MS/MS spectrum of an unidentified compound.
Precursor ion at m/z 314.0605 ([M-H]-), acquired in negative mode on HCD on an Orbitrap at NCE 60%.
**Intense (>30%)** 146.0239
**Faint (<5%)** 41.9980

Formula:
C15H13N3O3S
Best-matching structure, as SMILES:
O=C(CCCN1C(=O)c2ccccc2C1=O)Nc1nccs1
